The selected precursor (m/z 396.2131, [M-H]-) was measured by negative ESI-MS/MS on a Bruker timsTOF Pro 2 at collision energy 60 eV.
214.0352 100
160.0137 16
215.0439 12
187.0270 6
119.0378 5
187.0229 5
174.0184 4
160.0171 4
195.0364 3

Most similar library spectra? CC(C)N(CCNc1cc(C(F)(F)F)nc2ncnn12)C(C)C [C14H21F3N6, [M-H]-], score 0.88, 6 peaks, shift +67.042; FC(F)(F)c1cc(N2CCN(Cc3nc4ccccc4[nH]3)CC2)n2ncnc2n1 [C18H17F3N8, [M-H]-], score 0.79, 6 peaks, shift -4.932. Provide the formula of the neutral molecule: C18H26F3N7. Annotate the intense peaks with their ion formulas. 214.0352 C7H3F3N5-; 187.0229 C6H2F3N4-; 119.0378 C5H3N4-. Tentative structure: CN1CCC(CNc2cc(C(F)(F)F)nc3ncnn23)(N2CCCCC2)CC1.
